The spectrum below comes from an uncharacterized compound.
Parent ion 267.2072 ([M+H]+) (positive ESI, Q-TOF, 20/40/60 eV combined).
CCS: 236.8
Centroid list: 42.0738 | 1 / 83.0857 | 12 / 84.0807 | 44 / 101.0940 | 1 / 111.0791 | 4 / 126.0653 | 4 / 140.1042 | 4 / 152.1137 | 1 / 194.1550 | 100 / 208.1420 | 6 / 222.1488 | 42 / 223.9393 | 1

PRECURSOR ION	C15H27N2O2+
FRAGMENTS	140.1042 C8H14NO+; 111.0791 C7H11O+; 84.0807 C5H10N+; 83.0857 C6H11+
FORMULA	C15H26N2O2
RDBE	4
SMILES	CCNC(=O)C1(NC(=O)C2CCCCC2)CCCC1
